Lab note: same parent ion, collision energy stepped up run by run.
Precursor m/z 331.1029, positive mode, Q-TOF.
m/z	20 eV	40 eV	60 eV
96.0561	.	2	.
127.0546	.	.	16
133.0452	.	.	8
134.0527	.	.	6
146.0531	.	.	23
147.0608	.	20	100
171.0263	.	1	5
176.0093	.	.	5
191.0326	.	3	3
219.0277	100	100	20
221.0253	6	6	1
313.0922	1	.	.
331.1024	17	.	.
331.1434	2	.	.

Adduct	[M+H]+
Fragments	219.0277 C12H8FOS+
Formula	C16H15FN4OS
Name	4-(4-fluorophenyl)-5-methyl-N-[(1-methyl-1H-1,2,4-triazol-5-yl)methyl]thiophene-2-carboxamide
Smiles	c1nc(CNC(=O)c2cc(-c3ccc(F)cc3)c(C)s2)n(C)n1
